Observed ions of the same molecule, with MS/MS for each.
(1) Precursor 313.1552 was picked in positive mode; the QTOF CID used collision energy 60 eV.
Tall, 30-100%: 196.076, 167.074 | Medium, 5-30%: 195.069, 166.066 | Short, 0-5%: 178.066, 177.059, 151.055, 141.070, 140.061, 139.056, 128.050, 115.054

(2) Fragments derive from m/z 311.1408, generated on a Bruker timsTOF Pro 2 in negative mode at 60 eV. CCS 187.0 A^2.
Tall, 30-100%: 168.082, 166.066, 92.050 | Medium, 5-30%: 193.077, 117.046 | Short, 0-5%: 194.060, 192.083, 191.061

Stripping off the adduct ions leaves 312.1479 from 313.1552 as [M+H]+; 312.1481 from 311.1408 as [M-H]-.
Molecular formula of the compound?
C18H20N2O3
Interpreted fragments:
from the [M+H]+ precursor, 196.076 C13H10NO+, 195.069 C13H9NO+, 178.066 C13H8N+, 167.074 C12H9N+, 166.066 C12H8N+
Give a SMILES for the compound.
O=C(NCC1(O)CCOC1)c1ccccc1Nc1ccccc1
Identify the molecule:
N-[(3-hydroxyoxolan-3-yl)methyl]-2-(phenylamino)benzamide
